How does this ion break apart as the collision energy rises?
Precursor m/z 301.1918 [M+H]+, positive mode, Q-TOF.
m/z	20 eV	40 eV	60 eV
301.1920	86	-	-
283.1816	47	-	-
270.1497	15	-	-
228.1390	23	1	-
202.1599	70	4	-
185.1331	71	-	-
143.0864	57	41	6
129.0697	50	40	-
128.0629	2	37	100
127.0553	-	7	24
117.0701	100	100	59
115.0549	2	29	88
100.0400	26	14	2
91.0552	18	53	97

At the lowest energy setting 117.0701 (C9H9+) is the base peak; at the highest, 128.0629 (C10H8+) is.
FRAGMENTS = 283.1816 C18H23N2O+; 270.1497 C17H20NO2+; 228.1390 C15H18NO+; 202.1599 C14H20N+; 185.1331 C14H17+; 143.0864 C11H11+; 129.0697 C10H9+; 128.0629 C10H8+
FORMULA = C18H24N2O2
SMILES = CNC(=O)CC(=O)N1CCCCCC1C=Cc1ccccc1
